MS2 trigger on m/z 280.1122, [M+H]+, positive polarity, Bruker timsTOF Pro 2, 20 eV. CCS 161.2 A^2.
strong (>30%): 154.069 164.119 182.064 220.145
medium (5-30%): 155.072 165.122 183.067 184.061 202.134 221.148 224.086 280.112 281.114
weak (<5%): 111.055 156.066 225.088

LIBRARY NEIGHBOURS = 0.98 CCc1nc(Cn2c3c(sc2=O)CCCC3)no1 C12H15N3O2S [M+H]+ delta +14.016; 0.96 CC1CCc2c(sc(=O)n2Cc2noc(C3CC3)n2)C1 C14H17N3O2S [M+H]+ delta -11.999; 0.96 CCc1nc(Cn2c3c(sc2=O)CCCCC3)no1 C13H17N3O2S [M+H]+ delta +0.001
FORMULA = C13H17N3O2S
FRAGMENTS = 224.086 C10H14N3OS+; 182.064 C9H12NOS+; 154.069 C8H12NS+
SMILES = CCc1nc(Cn2c3c(sc2=O)CC(C)CC3)no1
NAME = 3-[(5-ethyl-1,2,4-oxadiazol-3-yl)methyl]-6-methyl-2,3,4,5,6,7-hexahydro-1,3-benzothiazol-2-one
